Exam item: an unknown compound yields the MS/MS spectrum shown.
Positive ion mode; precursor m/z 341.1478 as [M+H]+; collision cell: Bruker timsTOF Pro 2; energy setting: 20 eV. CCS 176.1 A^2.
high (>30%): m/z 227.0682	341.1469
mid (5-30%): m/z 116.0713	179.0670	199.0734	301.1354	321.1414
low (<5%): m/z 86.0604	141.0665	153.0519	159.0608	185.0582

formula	C17H19F3N2O2
smiles	C1(Cc2ccc(C(F)(F)F)cc2)(C(=O)N2CC(C(=O)NC)C2)CC1
